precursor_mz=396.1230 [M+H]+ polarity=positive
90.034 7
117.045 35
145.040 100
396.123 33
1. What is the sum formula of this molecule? C20H18ClN5O2
2. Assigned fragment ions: 145.040 C8H5N2O+, 117.045 C7H5N2+
3. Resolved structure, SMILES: CCCN(Cc1nc2cc(Cl)ccc2c(=O)[nH]1)C(=O)c1ccn2ccnc2c1
4. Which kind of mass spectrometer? Bruker timsTOF Pro 2
5. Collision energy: stepped 20/40/60 eV
6. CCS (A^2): 192.6
